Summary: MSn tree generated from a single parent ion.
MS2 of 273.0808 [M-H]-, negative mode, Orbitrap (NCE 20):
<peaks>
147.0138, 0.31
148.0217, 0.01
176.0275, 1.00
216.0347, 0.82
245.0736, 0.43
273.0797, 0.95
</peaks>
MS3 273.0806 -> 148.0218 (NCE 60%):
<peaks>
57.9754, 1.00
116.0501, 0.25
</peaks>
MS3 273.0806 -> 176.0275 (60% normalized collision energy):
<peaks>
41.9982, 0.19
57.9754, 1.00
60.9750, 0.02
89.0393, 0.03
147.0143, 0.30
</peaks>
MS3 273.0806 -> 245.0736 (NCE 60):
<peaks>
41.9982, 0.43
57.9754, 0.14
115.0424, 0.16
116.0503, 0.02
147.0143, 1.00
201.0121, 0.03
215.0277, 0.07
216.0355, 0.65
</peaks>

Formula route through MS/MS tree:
C13H13N4OS- -(C5H7NO)-> C8H6N3S-
C13H13N4OS- -(N2)-> C13H13N2OS-
Question: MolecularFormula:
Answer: C13H14N4OS
Question: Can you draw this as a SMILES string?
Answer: O=C(Nc1snnc1-c1ccccc1)C1CCCN1
